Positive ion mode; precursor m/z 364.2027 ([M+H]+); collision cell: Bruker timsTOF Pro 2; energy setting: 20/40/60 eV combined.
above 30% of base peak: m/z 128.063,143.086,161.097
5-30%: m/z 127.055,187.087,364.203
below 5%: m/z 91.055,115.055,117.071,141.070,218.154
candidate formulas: C22H25N3O2 (+2.1 ppm), C20H30NO3P (-2.5 ppm), C14H29F4N3OS (-3.6 ppm), C15H30FN5S2 (+7.6 ppm), C17H23F2N7 (-7.9 ppm); 43 CHNOPSFCl formulas within 10 ppm
formula: C22H25N3O2
diagnostic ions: 91.055 = benzyl/tropylium
smiles: CC(C)Cc1ccccc1C(=O)NC(C)Cn1ncc2ccccc2c1=O
name: 2-(2-methylpropyl)-N-[1-(1-oxo-1,2-dihydrophthalazin-2-yl)propan-2-yl]benzamide
